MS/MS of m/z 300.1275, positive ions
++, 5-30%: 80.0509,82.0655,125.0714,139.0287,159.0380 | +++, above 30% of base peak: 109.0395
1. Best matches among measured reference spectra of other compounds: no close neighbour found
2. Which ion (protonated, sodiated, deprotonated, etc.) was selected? [M+H]+
3. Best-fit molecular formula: C12H15F2N5O2
4. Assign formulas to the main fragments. 159.0380 C6H5F2N2O+; 125.0714 C6H9N2O+; 109.0395 C5H5N2O+; 82.0655 C5H8N+
5. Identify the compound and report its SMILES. Cc1cc(C(=O)N2CC(N3CCNC3=O)C2)nn1C(F)F
6. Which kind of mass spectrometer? Bruker timsTOF Pro 2
7. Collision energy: 60 eV
8. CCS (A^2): 237.9
